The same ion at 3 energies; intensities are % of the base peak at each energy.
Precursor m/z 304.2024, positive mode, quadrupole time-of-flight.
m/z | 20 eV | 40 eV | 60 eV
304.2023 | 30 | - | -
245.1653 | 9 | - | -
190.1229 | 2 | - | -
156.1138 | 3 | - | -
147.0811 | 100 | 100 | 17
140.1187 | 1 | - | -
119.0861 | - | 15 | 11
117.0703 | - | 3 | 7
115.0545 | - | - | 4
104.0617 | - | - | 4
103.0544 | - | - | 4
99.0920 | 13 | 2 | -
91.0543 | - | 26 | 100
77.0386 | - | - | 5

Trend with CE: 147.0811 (C10H11O+) dominant early, 91.0543 (C7H7+) dominant late.
By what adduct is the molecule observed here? [M+H]+
Give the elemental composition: C17H25N3O2
Please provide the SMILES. CCCc1ccc(C(=O)N2CCN(CC(=O)NC)CC2)cc1
